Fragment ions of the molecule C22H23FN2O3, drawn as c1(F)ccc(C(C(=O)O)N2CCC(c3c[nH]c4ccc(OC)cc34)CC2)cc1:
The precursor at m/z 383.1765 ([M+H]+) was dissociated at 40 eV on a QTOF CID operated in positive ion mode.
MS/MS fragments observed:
Abundant [>30%]: m/z 84.081 [C5H10N+], 125.040 [C7H6FO+], 148.076 [C9H10NO+], 149.083 [C9H11NO+], 153.035 [C8H6FO2+], 174.092 [C11H12NO+], 187.100 [C12H13NO+]
Less abundant [5-30%]: m/z 82.065 [C5H8N+], 97.045 [C6H6F+], 109.045 [C7H6F+], 160.076 [C10H10NO+], 161.084 [C10H11NO+], 186.091 [C12H12NO+], 215.119, 230.141 [C14H18N2O+], 231.149 [C14H19N2O+], 236.108 [C13H15FNO2+]
CCS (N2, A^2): 196.6
